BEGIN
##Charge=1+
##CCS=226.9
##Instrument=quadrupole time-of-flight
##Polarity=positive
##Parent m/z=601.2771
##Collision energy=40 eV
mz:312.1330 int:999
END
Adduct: [2M+Na]+
Formula: C15H19N3O3
Precursor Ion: C30H38N6NaO6+
